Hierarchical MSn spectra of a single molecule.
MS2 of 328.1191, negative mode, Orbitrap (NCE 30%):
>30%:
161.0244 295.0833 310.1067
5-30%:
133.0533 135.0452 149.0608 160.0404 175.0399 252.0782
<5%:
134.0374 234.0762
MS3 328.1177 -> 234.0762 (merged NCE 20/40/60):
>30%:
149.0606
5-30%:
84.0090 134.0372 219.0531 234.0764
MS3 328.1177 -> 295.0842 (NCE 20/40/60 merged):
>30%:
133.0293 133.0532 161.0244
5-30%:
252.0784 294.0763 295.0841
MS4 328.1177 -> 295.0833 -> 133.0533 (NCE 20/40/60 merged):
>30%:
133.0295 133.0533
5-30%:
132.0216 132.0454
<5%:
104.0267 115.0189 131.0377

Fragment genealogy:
C18H18NO5- -(C6H6O)-> C12H12NO4-
C18H18NO5- -(CH5O)-> C17H13NO4- -(C9H6O3)-> C8H7NO-
Ion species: [M-H]-
What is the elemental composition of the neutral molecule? C18H19NO5
What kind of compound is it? Cinnamic acids and derivatives / Hydroxycinnamic acids and derivatives
Suggested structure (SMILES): COc1cc(C=CC(=O)NCC(O)c2ccc(O)cc2)ccc1O
Title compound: N-trans-Feruloyloctopamine
